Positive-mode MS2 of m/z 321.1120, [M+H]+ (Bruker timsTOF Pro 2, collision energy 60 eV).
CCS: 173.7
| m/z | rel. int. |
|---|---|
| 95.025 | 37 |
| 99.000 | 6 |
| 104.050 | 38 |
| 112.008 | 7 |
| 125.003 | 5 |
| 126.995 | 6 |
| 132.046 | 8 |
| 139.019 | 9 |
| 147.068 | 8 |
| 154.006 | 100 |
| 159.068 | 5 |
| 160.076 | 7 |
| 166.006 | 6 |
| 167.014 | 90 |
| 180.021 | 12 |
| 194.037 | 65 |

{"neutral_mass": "320.1040", "formula": "C15H17ClN4O2", "precursor_ion": "C15H18ClN4O2+", "fragments": "194.037 C10H9ClNO+; 180.021 C9H7ClNO+; 160.076 C10H10NO+; 154.006 C7H5ClNO+; 132.046 C8H6NO+; 112.008 C6H5Cl+; 104.050 C7H6N+; 95.025 C4H3N2O+", "smiles": "COc1ccc(Cl)cc1N1CCC(NC(=O)c2cc[nH]n2)C1", "name": "N-[1-(5-chloro-2-methoxyphenyl)pyrrolidin-3-yl]-1H-pyrazole-3-carboxamide"}
